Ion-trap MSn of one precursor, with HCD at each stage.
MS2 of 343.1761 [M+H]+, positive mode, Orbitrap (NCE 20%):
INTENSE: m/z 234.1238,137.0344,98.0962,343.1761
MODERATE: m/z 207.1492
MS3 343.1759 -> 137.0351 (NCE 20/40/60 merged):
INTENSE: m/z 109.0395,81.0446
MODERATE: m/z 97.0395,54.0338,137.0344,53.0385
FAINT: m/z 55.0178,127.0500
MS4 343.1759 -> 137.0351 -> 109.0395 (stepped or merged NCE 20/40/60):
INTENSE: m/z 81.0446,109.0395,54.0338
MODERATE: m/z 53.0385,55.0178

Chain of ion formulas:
C18H23N4O3+ -(C12H18N2O)-> C6H5N2O2+ -(CO)-> C5H5N2O+
FORMULA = C18H22N4O3
SMILES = Cc1cccc(OCC2CCCN(C(=O)Cn3ncccc3=O)C2)n1
